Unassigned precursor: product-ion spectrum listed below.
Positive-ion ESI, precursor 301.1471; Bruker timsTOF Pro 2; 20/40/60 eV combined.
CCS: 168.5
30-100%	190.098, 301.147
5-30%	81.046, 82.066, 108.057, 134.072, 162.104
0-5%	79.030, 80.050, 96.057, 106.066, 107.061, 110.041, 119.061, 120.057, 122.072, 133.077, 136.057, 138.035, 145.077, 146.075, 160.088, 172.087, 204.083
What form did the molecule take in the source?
[M+H]+
What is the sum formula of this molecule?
C16H17FN4O
Groups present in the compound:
amide, aniline nitrogen, benzene ring, piperidine, aryl fluoride
Resolved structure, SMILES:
c1cncc(N2CCC(C(=O)Nc3ccccc3F)CC2)n1
